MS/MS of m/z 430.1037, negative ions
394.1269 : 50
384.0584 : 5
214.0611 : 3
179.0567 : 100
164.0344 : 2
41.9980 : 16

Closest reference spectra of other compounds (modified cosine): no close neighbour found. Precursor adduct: [M+Cl]-. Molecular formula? C18H17N7O4. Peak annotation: 394.1269 C18H16N7O4-, 179.0567 C7H7N4O2-, 41.9980 CNO-. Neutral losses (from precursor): ClH (hydrogen chloride) to 394.1269. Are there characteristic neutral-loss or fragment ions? 41.9980 = cyanate. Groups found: amide; imide; urea; benzene ring; imidazole. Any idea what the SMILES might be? Cn1ccnc1C1(CNC(=O)c2ccc(-n3cc[nH]c3=O)cc2)NC(=O)NC1=O. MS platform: Orbitrap ID-X. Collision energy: merged NCE 15/20/60.
